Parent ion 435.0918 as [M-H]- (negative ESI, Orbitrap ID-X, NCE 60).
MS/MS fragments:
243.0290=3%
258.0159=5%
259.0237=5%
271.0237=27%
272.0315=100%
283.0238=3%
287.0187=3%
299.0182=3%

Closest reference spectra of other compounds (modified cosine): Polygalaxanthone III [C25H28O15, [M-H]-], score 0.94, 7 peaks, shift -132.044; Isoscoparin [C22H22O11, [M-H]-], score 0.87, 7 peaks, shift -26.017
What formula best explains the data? C20H20O11
Give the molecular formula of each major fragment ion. 283.0238 C15H7O6-; 272.0315 C14H8O6-; 271.0237 C14H7O6-; 259.0237 C13H7O6-; 258.0159 C13H6O6-
RDB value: 11
Present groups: phenol; alcohol; methoxy; benzene ring
Give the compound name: Irisxanthone
2D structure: COc1c(O)ccc2c(=O)c3c(O)c(C4OC(CO)C(O)C(O)C4O)c(O)cc3oc12
